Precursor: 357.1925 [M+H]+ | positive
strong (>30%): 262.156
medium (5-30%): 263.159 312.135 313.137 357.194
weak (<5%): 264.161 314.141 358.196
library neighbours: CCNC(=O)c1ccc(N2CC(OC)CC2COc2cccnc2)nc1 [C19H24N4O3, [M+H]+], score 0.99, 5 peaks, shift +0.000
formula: C19H24N4O3
fragments: 312.135 C17H18N3O3+, 262.156 C14H20N3O2+
groups: amide, methoxy, pyridine, pyrrolidine
smiles: c1nc(N2CC(OC)CC2COc2cccnc2)ccc1C(=O)N(C)C
instrument: Bruker timsTOF Pro 2
collision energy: 20 eV
ccs: 178.2
